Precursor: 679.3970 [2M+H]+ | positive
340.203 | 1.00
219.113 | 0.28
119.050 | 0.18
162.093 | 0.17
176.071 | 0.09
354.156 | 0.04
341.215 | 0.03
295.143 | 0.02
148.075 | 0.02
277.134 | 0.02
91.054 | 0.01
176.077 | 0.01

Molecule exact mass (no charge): 339.1947
Which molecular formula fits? C20H25N3O2
Key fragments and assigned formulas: 340.203 C20H26N3O2+, 219.113 C12H15N2O2+, 176.071 C10H10NO2+, 162.093 C10H12NO+, 119.050 C8H7O+
How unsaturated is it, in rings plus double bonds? 10
What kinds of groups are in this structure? amide, tertiary amine, benzene ring
Identify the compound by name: 2-({4-[(dimethylamino)methyl]phenyl}formamido)-N-(2-ethylphenyl)acetamide
Q: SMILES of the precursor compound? CCc1ccccc1NC(=O)CNC(=O)c1ccc(CN(C)C)cc1
MS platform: Bruker timsTOF Pro 2
Energy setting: 20/40/60 eV combined
Collision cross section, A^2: 261.1
